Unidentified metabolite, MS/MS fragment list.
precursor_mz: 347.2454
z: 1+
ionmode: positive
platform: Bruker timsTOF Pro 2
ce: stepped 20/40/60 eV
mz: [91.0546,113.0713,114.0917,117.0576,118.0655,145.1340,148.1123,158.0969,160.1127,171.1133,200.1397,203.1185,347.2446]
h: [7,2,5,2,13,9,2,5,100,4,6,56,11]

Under [M+H]+, neutral M equals 347.2454 - 1.0073 = 346.2381 Da.
Candidates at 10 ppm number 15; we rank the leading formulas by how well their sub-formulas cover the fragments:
C19H30N4O2 +3.6 ppm, 100%
C24H30N2 -8.0 ppm, 62%
C9H28F2N10O2 +4.8 ppm, 34%
Note: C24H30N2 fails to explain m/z 203.1185, but C19H30N4O2 accounts for it as C12H15N2O+.
Result: C19H30N4O2 explains the most MS/MS signal at +3.6 ppm, RDBE 7.
Consistent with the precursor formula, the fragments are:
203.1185 C12H15N2O+, loss of C7H16N2O
200.1397 C9H18N3O2+, loss of C10H13N
160.1127 C11H14N+, loss of C8H17N3O2
158.0969 C11H12N+, loss of C8H19N3O2
145.1340 C7H17N2O+, loss of C12H14N2O
118.0655 C8H8N+, loss of C11H23N3O2
91.0546 C7H7+, loss of C12H24N4O2; benzyl/tropylium
Pieces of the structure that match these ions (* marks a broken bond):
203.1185 *C(=O)NCc1ccccc1N1CCCC1
200.1397 *CNC(=O)N(C)CCN1CCOCC1
160.1127 *Cc1ccccc1N1CCCC1
158.0969 *Cc1ccccc1N1CCCC1
Formula C19H30N4O2 - structure CN(CCN1CCOCC1)C(=O)NCc1ccccc1N1CCCC1.
